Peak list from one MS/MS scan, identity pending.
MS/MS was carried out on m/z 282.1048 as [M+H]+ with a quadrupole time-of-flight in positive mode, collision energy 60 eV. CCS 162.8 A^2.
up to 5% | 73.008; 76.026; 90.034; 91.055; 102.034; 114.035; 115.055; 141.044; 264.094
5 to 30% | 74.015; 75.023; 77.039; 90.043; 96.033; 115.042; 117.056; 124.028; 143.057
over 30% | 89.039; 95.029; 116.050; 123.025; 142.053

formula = C16H12FN3O
smiles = O=C(Nc1ccn(-c2ccccc2)n1)c1ccccc1F
